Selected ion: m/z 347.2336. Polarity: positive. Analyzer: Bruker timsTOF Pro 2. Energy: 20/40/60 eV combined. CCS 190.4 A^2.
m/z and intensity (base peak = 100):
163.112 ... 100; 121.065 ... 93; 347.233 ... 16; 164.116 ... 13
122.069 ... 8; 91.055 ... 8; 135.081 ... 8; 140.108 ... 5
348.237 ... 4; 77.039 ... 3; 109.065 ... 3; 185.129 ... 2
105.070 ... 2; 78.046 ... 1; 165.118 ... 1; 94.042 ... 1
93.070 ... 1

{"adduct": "[M+H]+", "formula": "C20H30N2O3", "fragments": "163.112 C11H15O+; 140.108 C8H14NO+; 135.081 C9H11O+; 121.065 C8H9O+; 109.065 C7H9O+; 91.055 C7H7+; 77.039 C6H5+", "diagnostic_ions": "91.055 = benzyl/tropylium; 77.039 = phenyl", "smiles": "C12(CCC1)CN(CC(=O)NC(c1ccc(OC)cc1)C(C)C)CCO2", "name": "N-[1-(4-methoxyphenyl)-2-methylpropyl]-2-{5-oxa-8-azaspiro[3.5]nonan-8-yl}acetamide"}
